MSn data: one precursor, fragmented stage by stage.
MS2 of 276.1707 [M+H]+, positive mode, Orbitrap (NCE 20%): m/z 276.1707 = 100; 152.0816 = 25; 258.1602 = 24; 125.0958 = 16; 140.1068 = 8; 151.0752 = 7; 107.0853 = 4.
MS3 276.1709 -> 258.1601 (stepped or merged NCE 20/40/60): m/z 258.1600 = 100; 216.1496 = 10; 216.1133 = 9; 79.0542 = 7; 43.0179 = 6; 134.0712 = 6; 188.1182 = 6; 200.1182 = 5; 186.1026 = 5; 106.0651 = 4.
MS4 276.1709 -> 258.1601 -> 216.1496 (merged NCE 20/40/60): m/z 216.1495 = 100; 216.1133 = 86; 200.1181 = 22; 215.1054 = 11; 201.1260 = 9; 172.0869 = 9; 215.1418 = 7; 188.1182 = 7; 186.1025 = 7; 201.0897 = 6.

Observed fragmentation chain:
C15H22N3O2+ -(H2O)-> C15H20N3O+ -(C2H2O)-> C13H18N3+
Formula	C15H21N3O2
Smiles	CCc1[nH]nc(NC(=O)c2cc(C(C)C)oc2C)c1C
